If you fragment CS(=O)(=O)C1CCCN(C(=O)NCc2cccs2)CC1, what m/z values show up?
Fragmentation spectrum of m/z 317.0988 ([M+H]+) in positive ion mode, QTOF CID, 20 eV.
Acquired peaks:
- dominant (>30%): 97.011 [C5H5S+]	204.069 [C8H14NO3S+]
- intermediate (5-30%): 178.090 [C7H16NO2S+]	233.096 [C9H17N2O3S+]	317.099 [C13H21N2O3S2+]
- minor (<5%): 142.086
